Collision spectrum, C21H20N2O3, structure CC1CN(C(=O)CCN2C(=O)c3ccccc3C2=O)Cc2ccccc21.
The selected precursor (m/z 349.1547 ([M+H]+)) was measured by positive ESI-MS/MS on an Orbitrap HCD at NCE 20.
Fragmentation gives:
148.1120 (45, C10H14N+), 160.0392 (26, C9H6NO2+), 202.0498 (100, C11H8NO3+), 349.1541 (24, C21H21N2O3+)
